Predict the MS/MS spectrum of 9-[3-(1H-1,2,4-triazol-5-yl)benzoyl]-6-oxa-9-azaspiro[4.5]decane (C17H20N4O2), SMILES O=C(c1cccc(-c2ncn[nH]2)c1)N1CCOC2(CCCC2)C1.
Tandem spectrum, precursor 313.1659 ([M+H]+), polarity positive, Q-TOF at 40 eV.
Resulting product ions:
79.054=0.02 = C6H7+
81.070=0.05 = C6H9+
117.045=0.04
144.056=0.51 = C8H6N3+
158.072=0.04
172.051=1.00 = C9H6N3O+
216.077=0.02 = C11H10N3O2+
Ion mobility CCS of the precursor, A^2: 175.6
